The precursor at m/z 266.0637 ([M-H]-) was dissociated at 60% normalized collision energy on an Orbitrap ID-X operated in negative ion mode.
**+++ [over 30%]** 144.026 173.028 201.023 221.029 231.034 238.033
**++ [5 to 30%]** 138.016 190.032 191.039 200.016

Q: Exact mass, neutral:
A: 267.0707
Q: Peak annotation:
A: 238.033 C11H6F2NO3-; 231.034 C12H6FNO3-; 221.029 C11H5F2NO2-; 201.023 C11H4FNO2-; 173.028 C10H4FNO-
Q: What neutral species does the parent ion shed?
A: C2H4 (ethylene) to 238.033
Q: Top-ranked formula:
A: C13H11F2NO3
Q: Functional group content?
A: ester; methoxy; benzene ring; aryl fluoride
Q: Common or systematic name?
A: Methyl 5-(2,4-difluorophenyl)-4-methoxy-1H-pyrrole-3-carboxylate
Q: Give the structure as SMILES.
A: COC(=O)c1c[nH]c(-c2ccc(F)cc2F)c1OC
